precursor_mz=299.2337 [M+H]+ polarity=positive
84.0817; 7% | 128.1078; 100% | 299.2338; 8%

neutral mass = 298.2256
formula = C16H30N2O3
fragments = 128.1078 C7H14NO+; 84.0817 C5H10N+
rdbe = 3
smiles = CCCC1(CO)CCN(C(=O)C(C)(C)N2CCOCC2)C1
name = 1-[3-(hydroxymethyl)-3-propylpyrrolidin-1-yl]-2-methyl-2-(morpholin-4-yl)propan-1-one
instrument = Bruker timsTOF Pro 2
collision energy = 20/40/60 eV combined
ccs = 173.9
